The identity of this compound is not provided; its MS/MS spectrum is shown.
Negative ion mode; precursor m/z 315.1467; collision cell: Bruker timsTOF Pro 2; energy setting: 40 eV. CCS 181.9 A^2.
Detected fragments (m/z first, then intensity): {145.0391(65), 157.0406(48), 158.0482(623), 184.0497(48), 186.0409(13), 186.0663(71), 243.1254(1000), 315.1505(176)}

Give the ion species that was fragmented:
[M-H]-
Identify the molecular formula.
C16H20N4O3
Write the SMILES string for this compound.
CCOC(=O)N1CCN(Cc2nc3ccccc3c(=O)[nH]2)CC1
